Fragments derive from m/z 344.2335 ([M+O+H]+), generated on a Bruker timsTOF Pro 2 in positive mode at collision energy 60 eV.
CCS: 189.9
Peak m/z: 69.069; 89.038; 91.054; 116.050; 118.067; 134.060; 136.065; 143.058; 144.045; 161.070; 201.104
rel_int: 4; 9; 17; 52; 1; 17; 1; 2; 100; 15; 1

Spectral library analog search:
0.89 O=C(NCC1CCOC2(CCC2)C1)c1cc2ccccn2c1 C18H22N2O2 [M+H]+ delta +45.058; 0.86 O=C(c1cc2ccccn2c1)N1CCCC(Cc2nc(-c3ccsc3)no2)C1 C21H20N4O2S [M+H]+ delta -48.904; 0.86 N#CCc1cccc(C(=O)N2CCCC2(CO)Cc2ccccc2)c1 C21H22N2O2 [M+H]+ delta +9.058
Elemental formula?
C20H29N3O
Suggested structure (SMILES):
CC(C)(CCN1CCCCCC1)NC(=O)c1cccc(CC#N)c1
Identify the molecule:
N-[4-(azepan-1-yl)-2-methylbutan-2-yl]-3-(cyanomethyl)benzamide
